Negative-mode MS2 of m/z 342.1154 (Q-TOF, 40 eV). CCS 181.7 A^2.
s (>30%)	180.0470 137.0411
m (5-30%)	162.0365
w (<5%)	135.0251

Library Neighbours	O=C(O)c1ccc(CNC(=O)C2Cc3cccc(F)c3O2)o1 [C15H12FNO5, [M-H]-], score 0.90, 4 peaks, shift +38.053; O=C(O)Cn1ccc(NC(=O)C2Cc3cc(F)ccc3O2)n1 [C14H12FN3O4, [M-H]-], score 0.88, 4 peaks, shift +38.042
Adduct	[M-H]-
Neutral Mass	343.1220
Candidate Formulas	C19H18FNO4 (+2.0 ppm), C17H20F3NOS (+2.6 ppm), C9H17ClF3N9 (-6.1 ppm), C12H15F2N7O3 (+6.5 ppm); 66 CHNOPSFCl formulas within 10 ppm
Formula	C19H18FNO4
Precursor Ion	C19H17FNO4-
Fragments	180.0470 C9H7FNO2-, 162.0365 C9H5FNO-, 137.0411 C8H6FO-
Smiles	CC(CNC(=O)C1Cc2cc(F)ccc2O1)(C(=O)O)c1ccccc1
